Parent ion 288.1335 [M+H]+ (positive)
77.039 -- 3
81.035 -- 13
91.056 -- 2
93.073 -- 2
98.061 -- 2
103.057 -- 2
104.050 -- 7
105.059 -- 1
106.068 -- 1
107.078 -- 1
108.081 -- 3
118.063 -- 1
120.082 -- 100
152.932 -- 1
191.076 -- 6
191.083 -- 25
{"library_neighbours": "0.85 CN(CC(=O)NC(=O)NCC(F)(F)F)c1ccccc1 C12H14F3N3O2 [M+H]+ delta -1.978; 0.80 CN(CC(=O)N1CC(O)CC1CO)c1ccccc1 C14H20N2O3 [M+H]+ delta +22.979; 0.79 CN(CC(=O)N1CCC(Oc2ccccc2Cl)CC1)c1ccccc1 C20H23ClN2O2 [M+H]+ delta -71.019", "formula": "C15H17N3O3", "groups": "amide, imide, aniline nitrogen, urea, benzene ring, furan", "smiles": "CN(CC(=O)NC(=O)NCc1ccco1)c1ccccc1", "instrument": "Bruker timsTOF Pro 2", "collision_energy": "stepped 20/40/60 eV", "ccs": "167.2"}
